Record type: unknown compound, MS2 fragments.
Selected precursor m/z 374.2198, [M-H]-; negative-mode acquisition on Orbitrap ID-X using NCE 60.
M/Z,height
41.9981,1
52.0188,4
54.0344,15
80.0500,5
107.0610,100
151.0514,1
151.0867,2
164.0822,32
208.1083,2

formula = C19H29N5O3
groups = amide; methoxy; pyrazole
smiles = c1(C)nn(CCOC)c(C)c1CN(C)C(=O)c1n[nH]c2c1CC(C)OC2C
